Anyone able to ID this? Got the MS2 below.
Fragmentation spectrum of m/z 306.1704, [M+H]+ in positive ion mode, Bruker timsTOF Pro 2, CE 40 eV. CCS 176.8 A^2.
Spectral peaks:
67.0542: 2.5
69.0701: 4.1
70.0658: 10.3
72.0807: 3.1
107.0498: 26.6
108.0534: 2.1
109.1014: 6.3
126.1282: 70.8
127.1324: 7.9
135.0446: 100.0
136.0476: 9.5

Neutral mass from [M+H]+: 306.1704 - 1.0073 = 305.1631 Da.
Got 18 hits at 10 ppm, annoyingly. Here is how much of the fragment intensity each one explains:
C17H23NO4 +1.4 ppm, 92%
C11H24N5O3P +4.7 ppm, 56%
C10H20FN7O3 +6.4 ppm, 56%
C8H22F3N7S +7.1 ppm, 81%
C17H24ClN3 -9.0 ppm, 51%
Top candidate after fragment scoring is C17H23NO4 at +1.4 ppm with RDBE 7.
Annotated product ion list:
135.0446 C8H7O2+, loss of C9H17NO2
126.1282 C8H16N+, loss of C9H8O4
109.1014 C8H13+, loss of C9H11NO4
107.0498 C7H7O+, loss of C10H17NO3
72.0807 C4H10N+, loss of C13H14O4
70.0658 C4H8N+, loss of C13H16O4
69.0701 C5H9+, loss of C12H15NO4
Likely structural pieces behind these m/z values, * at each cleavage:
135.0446 *Cc1ccc(C(=O)O)cc1
107.0498 *C(=O)c1ccc(*)cc1
Correct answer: CC1(C)CN(C(=O)Cc2ccc(C(=O)O)cc2)CC(C)(C)O1 with formula C17H23NO4
